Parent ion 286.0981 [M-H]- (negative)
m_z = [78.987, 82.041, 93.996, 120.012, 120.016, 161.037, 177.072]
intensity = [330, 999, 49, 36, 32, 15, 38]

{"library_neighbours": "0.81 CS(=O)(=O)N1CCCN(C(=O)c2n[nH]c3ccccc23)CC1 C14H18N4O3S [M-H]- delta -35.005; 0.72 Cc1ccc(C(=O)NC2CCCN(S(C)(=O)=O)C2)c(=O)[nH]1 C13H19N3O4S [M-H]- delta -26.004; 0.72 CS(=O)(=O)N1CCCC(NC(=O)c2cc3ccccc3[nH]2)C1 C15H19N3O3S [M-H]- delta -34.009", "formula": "C10H17N5O3S", "smiles": "c1[nH]ncc1NC(=O)NC1CCN(S(C)(=O)=O)CC1", "instrument": "Bruker timsTOF Pro 2", "collision_energy": "40 eV", "ccs": "159.3"}
